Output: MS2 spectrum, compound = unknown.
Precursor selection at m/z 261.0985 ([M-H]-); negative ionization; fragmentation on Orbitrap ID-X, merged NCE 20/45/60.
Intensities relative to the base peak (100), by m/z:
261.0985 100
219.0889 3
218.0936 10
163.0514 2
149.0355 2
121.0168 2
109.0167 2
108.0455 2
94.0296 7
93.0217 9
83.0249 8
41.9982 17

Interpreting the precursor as [M-H]- gives M = 261.0985 + 1.0073, i.e. 262.1058 Da.
Formula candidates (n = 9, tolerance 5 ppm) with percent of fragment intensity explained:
C8H18F3N2O2P -0.1 ppm, 66%
C7H15ClN8O +0.2 ppm, 100%
C12H14N4O3 -3.1 ppm, 100%
Parsimony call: C12H14N4O3 (-3.1 ppm, RDBE 8) beats C7H15ClN8O, which covers the fragments equally but needs more heteroatom kinds.
Which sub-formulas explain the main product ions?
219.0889 C10H11N4O2-, loss of C2H2O
218.0936 C11H12N3O2-, loss of isocyanic acid (CHNO)
94.0296 C5H4NO-, loss of C7H9N3O2
83.0249 C3H3N2O-, loss of C9H10N2O2
41.9982 CNO-, loss of C11H13N3O2; cyanate
Cleaved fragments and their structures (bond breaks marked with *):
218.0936 *CC1CN(C(=O)c2ccc(=O)[nH]c2)CCN1*
94.0296 *c1ccc(=O)[nH]c1
83.0249 *C1CNC(=O)N1*
Everything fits C(=O)(c1ccc(=O)[nH]c1)N1CCN2C(=O)NCC2C1, a C12H14N4O3 molecule.
